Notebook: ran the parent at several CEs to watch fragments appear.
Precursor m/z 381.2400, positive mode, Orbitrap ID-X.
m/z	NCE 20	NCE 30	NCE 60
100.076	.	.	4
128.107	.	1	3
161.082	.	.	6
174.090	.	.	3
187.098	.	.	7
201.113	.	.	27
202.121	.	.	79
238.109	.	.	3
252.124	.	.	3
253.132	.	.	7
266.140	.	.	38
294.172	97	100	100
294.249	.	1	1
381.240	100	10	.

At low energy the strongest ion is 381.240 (C21H29N6O+), but at high energy 294.172 (C17H20N5+) outgrows it.
Adduct: [M+H]+
Fragments: 294.172 C17H20N5+, 266.140 C15H16N5+, 202.121 C11H14N4+, 201.113 C11H13N4+
Formula: C21H28N6O
Smiles: Cc1c(C)n(Cc2ccncc2)c2ncnc(NCCCN3CCOCC3)c12
